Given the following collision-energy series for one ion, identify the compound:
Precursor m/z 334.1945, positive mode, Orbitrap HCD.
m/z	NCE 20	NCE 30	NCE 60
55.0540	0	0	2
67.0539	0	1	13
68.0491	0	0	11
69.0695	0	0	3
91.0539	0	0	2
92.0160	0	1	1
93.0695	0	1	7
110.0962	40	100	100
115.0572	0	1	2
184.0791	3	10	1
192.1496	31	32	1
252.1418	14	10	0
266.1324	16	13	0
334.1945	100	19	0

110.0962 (C7H12N+) becomes the base peak at high energy, while 334.1945 (C18H28N3OS+) holds that role at low energy.
1. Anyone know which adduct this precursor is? [M+H]+
2. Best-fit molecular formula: C18H27N3OS
3. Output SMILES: Cc1cnn(C2CC3CCC(C2)N3C(=O)CSC2CCCC2)c1
